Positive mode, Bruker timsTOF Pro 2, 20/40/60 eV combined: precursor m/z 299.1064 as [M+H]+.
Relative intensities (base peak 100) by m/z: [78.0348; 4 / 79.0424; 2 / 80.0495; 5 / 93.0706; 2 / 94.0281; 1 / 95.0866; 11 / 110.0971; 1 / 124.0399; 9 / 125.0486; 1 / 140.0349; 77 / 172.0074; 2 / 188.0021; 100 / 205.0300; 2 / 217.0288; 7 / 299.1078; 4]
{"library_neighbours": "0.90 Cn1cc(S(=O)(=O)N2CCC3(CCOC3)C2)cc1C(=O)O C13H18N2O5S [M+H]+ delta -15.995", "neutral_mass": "298.0987", "candidate_formulas": "C21H14O2 (-0.9 ppm), C13H18N2O4S (+1.3 ppm), C9H18N2O9 (-7.1 ppm), C9H20ClN4O3P (+10.0 ppm); 46 CHNOPSFCl formulas within 10 ppm", "formula": "C13H18N2O4S", "fragments": "188.0021 C6H6NO4S+, 124.0399 C6H6NO2+, 95.0866 C7H11+", "groups": "carboxylic acid; sulfonamide", "smiles": "Cn1cc(S(=O)(=O)NCC2CC=CCC2)cc1C(=O)O"}
